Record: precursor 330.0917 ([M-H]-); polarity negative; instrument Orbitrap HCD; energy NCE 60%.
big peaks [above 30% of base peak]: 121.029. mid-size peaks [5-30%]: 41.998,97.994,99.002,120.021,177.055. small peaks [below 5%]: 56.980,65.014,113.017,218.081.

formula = C16H17N3O3S
groups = ester; amide; methoxy; benzene ring; pyrrolidine; thiazole
smiles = COC(=O)c1ccc(C(=O)NC2CCN(c3nccs3)C2)cc1
